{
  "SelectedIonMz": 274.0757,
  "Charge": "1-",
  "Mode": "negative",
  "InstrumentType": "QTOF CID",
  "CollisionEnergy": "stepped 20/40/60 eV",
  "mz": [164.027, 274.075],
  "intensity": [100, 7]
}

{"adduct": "[M-H]-", "neutral_mass": "275.0825", "candidate_formulas": "C14H14ClN3O (+1.6 ppm), C13H19Cl2NO (-5.1 ppm), C12H18FNOS2 (+5.8 ppm), C9H14FN5O2S (-8.2 ppm); 33 CHNOPSFCl formulas within 10 ppm", "formula": "C14H14ClN3O", "name": "3-chloro-N-(1-cyanopropan-2-yl)-1-methyl-1H-indole-2-carboxamide", "smiles": "CC(CC#N)NC(=O)c1c(Cl)c2ccccc2n1C"}
